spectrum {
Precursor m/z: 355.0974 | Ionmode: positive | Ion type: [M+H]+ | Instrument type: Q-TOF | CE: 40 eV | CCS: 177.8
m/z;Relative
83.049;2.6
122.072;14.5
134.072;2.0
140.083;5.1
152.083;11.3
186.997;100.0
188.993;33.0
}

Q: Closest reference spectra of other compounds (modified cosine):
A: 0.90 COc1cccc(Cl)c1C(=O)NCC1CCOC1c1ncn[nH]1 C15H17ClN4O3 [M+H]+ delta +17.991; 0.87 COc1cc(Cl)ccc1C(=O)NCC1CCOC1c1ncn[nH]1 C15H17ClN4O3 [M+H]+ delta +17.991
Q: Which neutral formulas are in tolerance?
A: C13H23O7PS (-0.2 ppm), C10H19ClF4N4OS (-0.8 ppm), C15H16ClFN4O3 (+1.8 ppm); 124 CHNOPSFCl formulas within 10 ppm
Q: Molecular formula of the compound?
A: C15H16ClFN4O3
Q: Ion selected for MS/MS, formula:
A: C15H17ClFN4O3+
Q: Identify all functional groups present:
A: amide; methoxy; benzene ring; aryl fluoride; aryl chloride
Q: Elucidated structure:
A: COc1cc(F)c(C(=O)NCC2CCOC2c2ncn[nH]2)c(Cl)c1
